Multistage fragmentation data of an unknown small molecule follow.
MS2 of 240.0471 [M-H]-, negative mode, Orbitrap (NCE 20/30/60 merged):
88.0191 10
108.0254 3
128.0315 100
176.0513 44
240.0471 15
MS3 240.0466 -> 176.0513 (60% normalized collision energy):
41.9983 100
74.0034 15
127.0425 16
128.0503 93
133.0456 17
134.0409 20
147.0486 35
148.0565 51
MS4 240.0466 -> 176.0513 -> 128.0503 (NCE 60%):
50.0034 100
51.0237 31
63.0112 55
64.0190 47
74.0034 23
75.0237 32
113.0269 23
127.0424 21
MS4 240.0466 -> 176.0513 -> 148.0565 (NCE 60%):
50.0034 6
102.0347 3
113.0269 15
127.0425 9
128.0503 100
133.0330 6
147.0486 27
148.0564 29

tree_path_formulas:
C11H8F2NO3- -(CHFO2)-> C10H7FNO- -(CHFO)-> C9H6N-
C11H8F2NO3- -(CHFO2)-> C10H7FNO- -(CO)-> C9H7FN-
Which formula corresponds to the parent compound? C11H9F2NO3. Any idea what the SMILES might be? O=C(O)C1(C(=O)Nc2c(F)cccc2F)CC1.
